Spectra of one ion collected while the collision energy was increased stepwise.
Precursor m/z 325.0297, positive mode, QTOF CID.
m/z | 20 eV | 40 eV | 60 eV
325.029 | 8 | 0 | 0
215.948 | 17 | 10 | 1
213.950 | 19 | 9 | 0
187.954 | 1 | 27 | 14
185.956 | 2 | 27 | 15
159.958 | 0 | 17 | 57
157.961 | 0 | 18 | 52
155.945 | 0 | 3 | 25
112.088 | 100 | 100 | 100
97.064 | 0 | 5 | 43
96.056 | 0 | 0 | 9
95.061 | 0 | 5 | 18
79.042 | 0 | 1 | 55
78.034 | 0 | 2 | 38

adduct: [M+H]+
fragments: 213.950 C7H5BrNO2+; 185.956 C6H5BrNO+; 157.961 C5H5BrN+; 155.945 C5H3BrN+; 112.088 C5H10N3+; 95.061 C5H7N2+; 79.042 C5H5N+; 78.034 C5H4N+
formula: C12H13BrN4O2
smiles: Cc1cc(NC(=O)Cn2cc(Br)ccc2=O)n(C)n1
